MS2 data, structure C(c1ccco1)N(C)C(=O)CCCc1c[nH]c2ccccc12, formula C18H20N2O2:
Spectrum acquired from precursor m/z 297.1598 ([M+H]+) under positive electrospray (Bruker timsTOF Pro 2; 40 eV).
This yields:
ions = {81.0336: (100, "C5H5O+"), 186.0922: (86, "C12H12NO+"), 130.0655: (52, "C9H8N+"), 144.0810: (35, "C10H10N+"), 168.0814: (31, "C12H10N+"), 158.0969: (21, "C11H12N+"), 170.0970: (12, "C12H12N+"), 143.0735: (9, "C10H9N+")}
Ion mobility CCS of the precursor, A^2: 167.4
